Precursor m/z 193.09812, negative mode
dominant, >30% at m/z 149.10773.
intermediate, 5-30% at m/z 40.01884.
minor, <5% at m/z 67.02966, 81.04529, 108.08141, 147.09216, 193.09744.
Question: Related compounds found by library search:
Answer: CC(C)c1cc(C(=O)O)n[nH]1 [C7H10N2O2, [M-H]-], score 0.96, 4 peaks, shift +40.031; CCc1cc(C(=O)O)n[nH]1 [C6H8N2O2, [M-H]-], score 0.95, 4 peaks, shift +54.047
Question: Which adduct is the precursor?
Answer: [M-H]-
Question: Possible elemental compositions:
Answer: C10H14N2O2 (-0.7 ppm), C5H15ClN6 (+3.7 ppm)
Question: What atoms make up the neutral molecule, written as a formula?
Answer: C10H14N2O2
Question: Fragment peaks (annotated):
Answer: 149.10773 C9H13N2-; 81.04529 C4H5N2-
Question: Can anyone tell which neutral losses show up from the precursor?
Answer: CO2 (carbon dioxide) to 149.10773
Question: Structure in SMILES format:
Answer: OC(=O)c1cc(C2CCCCC2)[nH]n1
Question: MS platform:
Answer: Orbitrap ID-X
Question: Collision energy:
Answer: NCE 30%
